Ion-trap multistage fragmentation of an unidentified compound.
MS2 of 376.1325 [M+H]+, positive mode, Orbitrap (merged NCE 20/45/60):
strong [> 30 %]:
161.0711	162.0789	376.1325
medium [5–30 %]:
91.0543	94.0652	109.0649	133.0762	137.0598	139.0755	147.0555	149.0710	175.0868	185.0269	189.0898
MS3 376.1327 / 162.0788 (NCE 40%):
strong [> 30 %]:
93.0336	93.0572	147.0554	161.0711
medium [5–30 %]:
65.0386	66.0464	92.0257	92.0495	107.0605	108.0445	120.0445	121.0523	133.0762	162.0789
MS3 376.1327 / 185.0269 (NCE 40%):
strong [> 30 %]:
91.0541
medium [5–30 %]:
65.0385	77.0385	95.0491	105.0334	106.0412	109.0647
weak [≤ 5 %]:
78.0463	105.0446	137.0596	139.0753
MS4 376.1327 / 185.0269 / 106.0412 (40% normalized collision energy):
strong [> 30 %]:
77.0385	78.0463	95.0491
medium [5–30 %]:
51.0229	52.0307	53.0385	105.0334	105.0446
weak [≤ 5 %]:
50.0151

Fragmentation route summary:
C18H22N3O4S+, minus C9H12NO3S gives C9H10N2O+
C18H22N3O4S+, minus C10H13N3O gives C8H9O3S+, minus CH3O2S gives C7H6O+
- Top-ranked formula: C18H21N3O4S
- Give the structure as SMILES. COc1ccc(S(=O)(=O)NCCc2nc(-c3ccco3)cn2C)c(C)c1
